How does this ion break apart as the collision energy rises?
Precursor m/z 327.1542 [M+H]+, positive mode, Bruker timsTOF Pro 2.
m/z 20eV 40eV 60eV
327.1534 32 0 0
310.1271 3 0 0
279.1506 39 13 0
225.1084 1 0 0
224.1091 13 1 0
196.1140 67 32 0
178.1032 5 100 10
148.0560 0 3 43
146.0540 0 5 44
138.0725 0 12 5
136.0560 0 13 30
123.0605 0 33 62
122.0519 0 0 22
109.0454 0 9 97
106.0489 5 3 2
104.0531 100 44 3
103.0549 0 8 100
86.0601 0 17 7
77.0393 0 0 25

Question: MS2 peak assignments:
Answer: 279.1506 C15H20FN2O2+, 224.1091 C12H15FNO2+, 196.1140 C11H15FNO+, 178.1032 C11H13FN+, 148.0560 C9H7FN+, 146.0540 C10H7F+, 138.0725 C8H9FN+, 136.0560 C8H7FN+
Question: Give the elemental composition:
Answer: C16H23FN2O2S
Question: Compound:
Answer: (2S)-2-amino-1-[2-(4-fluorophenyl)-6-methylmorpholin-4-yl]-4-(methylsulfanyl)butan-1-one
Question: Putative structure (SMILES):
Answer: CSCCC(N)C(=O)N1CC(C)OC(c2ccc(F)cc2)C1
